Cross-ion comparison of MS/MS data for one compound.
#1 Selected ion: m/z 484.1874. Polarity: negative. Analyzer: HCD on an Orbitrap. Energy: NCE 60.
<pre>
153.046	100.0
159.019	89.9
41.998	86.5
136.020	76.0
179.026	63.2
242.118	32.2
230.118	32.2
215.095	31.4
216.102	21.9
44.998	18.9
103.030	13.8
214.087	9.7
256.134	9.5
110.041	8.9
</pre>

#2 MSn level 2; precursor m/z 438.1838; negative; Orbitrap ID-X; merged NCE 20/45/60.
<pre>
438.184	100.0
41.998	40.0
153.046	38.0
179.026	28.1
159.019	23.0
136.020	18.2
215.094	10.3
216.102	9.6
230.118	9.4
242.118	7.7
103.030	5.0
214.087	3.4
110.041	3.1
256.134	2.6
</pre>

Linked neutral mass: 439.1892 from 484.1874 as [M+HCOO]-; 439.1911 from 438.1838 as [M-H]-
Formula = C24H26FN3O4
Fragments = from the [M-H]- precursor, 179.026 C8H4FN2O2-; 159.019 C8H3N2O2-; 153.046 C7H6FN2O-; 136.020 C7H3FNO-; 41.998 CNO-
Smiles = CC1c2cc3c(cc2C2(CCCC2)CN1C(=O)Nc1ccc(F)c(C(N)=O)c1)OCCO3
